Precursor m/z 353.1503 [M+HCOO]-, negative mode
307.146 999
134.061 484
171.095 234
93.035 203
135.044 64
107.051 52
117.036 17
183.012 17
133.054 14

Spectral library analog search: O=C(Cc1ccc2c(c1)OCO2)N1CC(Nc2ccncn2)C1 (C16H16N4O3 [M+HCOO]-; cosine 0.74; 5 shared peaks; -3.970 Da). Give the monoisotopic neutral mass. 308.1525. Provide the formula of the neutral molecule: C19H20N2O2. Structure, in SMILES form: O=C(NCc1ccc(C2CC2)cc1)NC1COc2ccccc21. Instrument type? Bruker timsTOF Pro 2. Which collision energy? 20/40/60 eV combined. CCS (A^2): 194.1.
